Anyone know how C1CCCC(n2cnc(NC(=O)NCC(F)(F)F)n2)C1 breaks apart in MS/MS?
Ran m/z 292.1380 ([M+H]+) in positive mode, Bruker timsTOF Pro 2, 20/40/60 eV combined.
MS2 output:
292.1384 / 523 = C11H17F3N5O+, 210.0612 / 999 = C5H7F3N5O+, 111.0306 / 597 = C3H3N4O+, 100.0371 / 76 = C2H5F3N+, 85.0513 / 109 = C2H5N4+
